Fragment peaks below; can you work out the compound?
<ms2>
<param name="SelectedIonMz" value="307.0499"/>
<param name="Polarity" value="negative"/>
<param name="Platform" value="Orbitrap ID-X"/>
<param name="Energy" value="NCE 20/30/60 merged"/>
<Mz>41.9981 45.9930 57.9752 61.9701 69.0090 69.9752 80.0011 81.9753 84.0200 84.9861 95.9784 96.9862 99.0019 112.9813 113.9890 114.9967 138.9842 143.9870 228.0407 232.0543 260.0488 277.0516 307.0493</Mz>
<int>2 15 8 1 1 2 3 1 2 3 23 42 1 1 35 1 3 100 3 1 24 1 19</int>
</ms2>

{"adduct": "[M-H]-", "formula": "C12H12N4O4S", "smiles": "COc1ccc(CNC(=O)Nc2ncc([N+](=O)[O-])s2)cc1", "name": "AR-A014418"}
